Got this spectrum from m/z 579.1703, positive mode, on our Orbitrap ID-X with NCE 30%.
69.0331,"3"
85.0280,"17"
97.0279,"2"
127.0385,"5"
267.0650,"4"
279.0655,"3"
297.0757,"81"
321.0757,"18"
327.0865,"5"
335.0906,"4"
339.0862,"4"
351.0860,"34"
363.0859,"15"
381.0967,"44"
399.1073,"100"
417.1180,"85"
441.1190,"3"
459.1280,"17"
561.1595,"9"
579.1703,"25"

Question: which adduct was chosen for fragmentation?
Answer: [M+H]+
Question: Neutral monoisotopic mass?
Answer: 578.1636
Question: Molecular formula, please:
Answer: C27H30O14
Question: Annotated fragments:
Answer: 417.1180 C21H21O9+; 399.1073 C21H19O8+; 297.0757 C17H13O5+
Question: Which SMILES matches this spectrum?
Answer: O=c1c(-c2ccc(OC3OC(CO)C(O)C(O)C3O)cc2)coc2c(C3OC(CO)C(O)C(O)C3O)c(O)ccc12
